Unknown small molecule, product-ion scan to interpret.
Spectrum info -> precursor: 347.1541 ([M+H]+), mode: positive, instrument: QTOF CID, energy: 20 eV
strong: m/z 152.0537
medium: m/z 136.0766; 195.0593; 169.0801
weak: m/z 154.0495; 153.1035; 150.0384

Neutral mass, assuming [M+H]+: 347.1541 - 1.0073 = 346.1468 Da.
Formula: C17H22N4O2S, +1.4 ppm, RDBE 9 (one of 69 candidates at 10 ppm).
Consistent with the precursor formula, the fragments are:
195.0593 C9H11N2OS+, loss of C8H12N2O
169.0801 C8H13N2S+, loss of C9H10N2O2
153.1035 C8H13N2O+, loss of C9H10N2OS
152.0537 C8H10NS+, loss of C9H13N3O2
136.0766 C8H10NO+, loss of C9H13N3OS
Product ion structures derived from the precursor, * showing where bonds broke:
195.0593 *C(=O)NC(c1ncc(C)s1)C1CC1
169.0801 *NC(c1ncc(C)s1)C1CC1
153.1035 *NCc1ccc(C)nc1OC
152.0537 *C(c1ncc(C)s1)C1CC1
These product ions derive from COc1nc(C)ccc1CNC(=O)NC(c1ncc(C)s1)C1CC1, molecular formula C17H22N4O2S.
